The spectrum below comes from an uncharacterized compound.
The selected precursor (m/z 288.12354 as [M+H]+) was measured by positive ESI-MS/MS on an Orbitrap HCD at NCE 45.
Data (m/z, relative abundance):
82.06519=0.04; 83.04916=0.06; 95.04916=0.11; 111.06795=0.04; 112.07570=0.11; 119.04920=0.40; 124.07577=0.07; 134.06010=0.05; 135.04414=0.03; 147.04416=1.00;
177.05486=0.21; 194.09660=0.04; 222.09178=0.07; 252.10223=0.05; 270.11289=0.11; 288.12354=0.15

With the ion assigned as [M+H]+, the free molecule has mass 288.12354 - 1.0073 = 287.1163.
The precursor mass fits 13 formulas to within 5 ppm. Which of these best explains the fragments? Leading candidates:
C9H17N7O2S -0.6 ppm, 87%
C7H19FN5O4P +1.4 ppm, 92%
C16H17NO4 +1.8 ppm, 95%
C14H19F2NOS +2.5 ppm, 50%
C11H18ClN5O2 +4.7 ppm, 47%
Scoring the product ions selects C16H17NO4 (mass error +1.8 ppm, RDBE 9).
Top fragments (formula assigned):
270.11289 C16H16NO3+, loss of water (H2O)
222.09178 C15H12NO+, loss of CH6O3
177.05486 C10H9O3+, loss of C6H9NO
147.04416 C9H7O2+, loss of C7H11NO2
124.07577 C7H10NO+, loss of C9H8O3
119.04920 C8H7O+, loss of C8H11NO3
112.07570 C6H10NO+, loss of C10H8O3
95.04916 C6H7O+, loss of C10H11NO3
83.04916 C5H7O+, loss of C11H11NO3
Literature-reported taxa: Crinum asiaticum, Sternbergia lutea, Pancratium maritimum, Hippeastrum puniceum and others
Answer: lycorine; C16H17NO4; OC1C=C2CCN3Cc4cc5c(cc4C(C1O)C23)OCO5
Other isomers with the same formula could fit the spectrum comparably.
